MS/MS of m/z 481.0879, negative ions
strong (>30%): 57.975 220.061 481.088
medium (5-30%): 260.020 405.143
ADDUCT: [M-H]-
CANDIDATE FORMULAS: C13H23F4N6O3PS2 (+1.0 ppm), C26H19N4O2PS (-3.0 ppm), C24H22N2O5S2 (-3.8 ppm); 246 CHNOPSFCl formulas within 5 ppm
FORMULA: C24H22N2O5S2
PRECURSOR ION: C24H21N2O5S2-
GROUPS: carboxylic acid; amide; lactam; phenol; thioether; benzene ring
SMILES: CC(=Cc1ccccc1)C=C1SC(=S)N(CCCC(=O)Nc2ccc(C(=O)O)c(O)c2)C1=O
INSTRUMENT: Orbitrap ID-X
COLLISION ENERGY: NCE 30
